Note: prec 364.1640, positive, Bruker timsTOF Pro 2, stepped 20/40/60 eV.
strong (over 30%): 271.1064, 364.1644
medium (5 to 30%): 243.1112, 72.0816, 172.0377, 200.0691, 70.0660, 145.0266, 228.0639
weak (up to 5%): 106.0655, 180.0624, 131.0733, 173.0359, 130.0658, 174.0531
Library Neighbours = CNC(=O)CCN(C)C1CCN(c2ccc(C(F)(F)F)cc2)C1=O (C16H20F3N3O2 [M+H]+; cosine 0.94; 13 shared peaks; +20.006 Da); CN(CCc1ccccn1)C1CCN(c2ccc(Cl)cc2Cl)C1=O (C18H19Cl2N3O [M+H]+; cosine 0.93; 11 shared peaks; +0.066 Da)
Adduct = [M+H]+
Candidate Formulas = C19H20F3N3O (+2.4 ppm), C12H28F2N3O3PS (+2.8 ppm), C10H27Cl2N7O3 (+4.1 ppm), C16H24F3N3OS (-6.9 ppm), C9H24ClF2N9S (+9.7 ppm); 67 CHNOPSFCl formulas within 10 ppm
Formula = C19H20F3N3O
Smiles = c1cc(C(F)(F)F)ccc1N1CCC(N(C)CCc2ccccn2)C1=O
